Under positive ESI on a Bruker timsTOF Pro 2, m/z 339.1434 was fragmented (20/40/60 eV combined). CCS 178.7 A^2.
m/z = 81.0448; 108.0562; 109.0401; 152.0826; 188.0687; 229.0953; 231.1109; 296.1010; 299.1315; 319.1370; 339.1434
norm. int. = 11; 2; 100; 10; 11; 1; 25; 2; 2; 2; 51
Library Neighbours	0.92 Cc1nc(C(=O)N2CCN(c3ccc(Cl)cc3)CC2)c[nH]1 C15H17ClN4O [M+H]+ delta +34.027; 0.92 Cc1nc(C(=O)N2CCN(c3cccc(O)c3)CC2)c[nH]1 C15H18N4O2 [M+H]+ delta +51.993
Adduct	[M+H]+
Formula	C16H17F3N4O
Groups	amide, aniline nitrogen, benzene ring, piperazine, imidazole, trifluoromethyl
Smiles	Cc1ncc(C(=O)N2CCN(c3cccc(C(F)(F)F)c3)CC2)[nH]1
Name	1-(2-methyl-1H-imidazole-4-carbonyl)-4-[3-(trifluoromethyl)phenyl]piperazine
